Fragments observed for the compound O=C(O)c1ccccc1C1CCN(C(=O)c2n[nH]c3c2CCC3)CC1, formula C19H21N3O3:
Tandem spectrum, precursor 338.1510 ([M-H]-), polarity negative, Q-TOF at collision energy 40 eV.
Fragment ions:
strong (>30%): 294.1611
medium (5-30%): 105.0452 107.0610 150.0672 176.0832 225.1026
weak (<5%): 106.0658 133.0774 149.0721 163.0868 164.0834 186.0926 188.0820 237.1038
CCS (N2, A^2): 185.3
